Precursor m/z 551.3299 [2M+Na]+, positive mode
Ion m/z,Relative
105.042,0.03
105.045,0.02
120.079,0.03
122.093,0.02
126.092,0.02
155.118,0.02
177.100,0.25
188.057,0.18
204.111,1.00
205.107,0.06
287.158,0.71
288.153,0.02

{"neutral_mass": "264.1699", "formula": "C12H20N6O", "fragments": "287.158 C12H20N6NaO+, 188.057 C8H6N5O+, 177.100 C8H14N2NaO+, 120.079 C6H11NNa+", "smiles": "CCC1CCCN1C(=O)NCc1nnnn1C1CC1", "instrument": "Bruker timsTOF Pro 2", "collision_energy": "60 eV", "ccs": "229.8"}
